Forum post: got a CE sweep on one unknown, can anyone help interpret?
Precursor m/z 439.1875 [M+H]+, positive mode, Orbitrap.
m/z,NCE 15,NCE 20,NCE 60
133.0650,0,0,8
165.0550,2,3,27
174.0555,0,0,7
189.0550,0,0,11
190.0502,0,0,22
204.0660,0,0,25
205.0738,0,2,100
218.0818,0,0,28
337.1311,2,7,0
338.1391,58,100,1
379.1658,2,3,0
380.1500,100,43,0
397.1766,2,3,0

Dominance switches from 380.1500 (C22H22NO5+) to 205.0738 (C11H11NO3+) across the collision energy range.
Question: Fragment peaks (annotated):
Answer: 380.1500 C22H22NO5+; 338.1391 C20H20NO4+; 218.0818 C12H12NO3+; 205.0738 C11H11NO3+; 204.0660 C11H10NO3+; 190.0502 C10H8NO3+; 189.0550 C11H9O3+; 165.0550 C9H9O3+
Question: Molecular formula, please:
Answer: C24H26N2O6
Question: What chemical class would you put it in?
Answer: Organoheterocyclic compounds > Benzodioxoles
Question: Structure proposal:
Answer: COc1cc(CC(=CNC(C)=O)N(CC(=O)Cc2ccccc2)C(C)=O)cc2c1OCO2
Question: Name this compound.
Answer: Brasiliamide A
